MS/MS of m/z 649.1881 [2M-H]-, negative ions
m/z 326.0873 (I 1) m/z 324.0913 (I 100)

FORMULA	C15H19NO5S
FRAGMENTS	324.0913 C15H18NO5S-
RDBE	7
INSTRUMENT	Bruker timsTOF Pro 2
COLLISION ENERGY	20 eV
CCS	231.8
